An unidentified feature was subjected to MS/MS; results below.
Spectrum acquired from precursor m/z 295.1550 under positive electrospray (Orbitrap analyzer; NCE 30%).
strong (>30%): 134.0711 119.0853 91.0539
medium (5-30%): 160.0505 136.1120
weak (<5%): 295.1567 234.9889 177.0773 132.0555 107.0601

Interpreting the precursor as [M+H]+ gives M = 295.1550 - 1.0073, i.e. 294.1477 Da.
Formula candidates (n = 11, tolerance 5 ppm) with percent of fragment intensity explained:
C17H26S2 +0.4 ppm, 49%
C17H18N4O -1.1 ppm, 99%
C12H18F4N4 +3.3 ppm, 52%
C10H15FN10 +4.1 ppm, 93%
C17H18N4O explains m/z 160.0505 as C8H6N3O+, a fragment for which C10H15FN10 has no subformula.
Fragments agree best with C17H18N4O, which has 11 rings plus double bonds and a -1.1 ppm error.
Interpreting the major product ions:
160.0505 C8H6N3O+, loss of C9H13N
136.1120 C9H14N+, loss of C8H5N3O
134.0711 C7H8N3+, loss of C10H11NO
119.0853 C9H11+, loss of C8H8N4O
91.0539 C7H7+, loss of C10H12N4O; benzyl/tropylium
Annotated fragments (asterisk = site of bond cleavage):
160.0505 *C(=O)Nc1ccc2[nH]ncc2c1
136.1120 *NCC(C)c1ccccc1
134.0711 *Nc1ccc2[nH]ncc2c1
119.0853 *CC(C)c1ccccc1
Candidate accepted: CC(CNC(=O)Nc1ccc2[nH]ncc2c1)c1ccccc1, C17H18N4O.
